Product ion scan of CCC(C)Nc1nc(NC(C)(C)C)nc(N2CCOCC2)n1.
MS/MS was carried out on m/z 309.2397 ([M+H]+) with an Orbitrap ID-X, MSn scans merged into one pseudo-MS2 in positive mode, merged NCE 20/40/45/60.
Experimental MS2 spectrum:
intense [over 30%]: 111.0664 153.0881 197.1144 253.1770 | moderate [5 to 30%]: 43.0291 44.0495 68.0242 69.0446 85.0508 113.0708 309.2396 | faint [up to 5%]: 42.0338 45.0335 60.0555 86.0711 94.0399
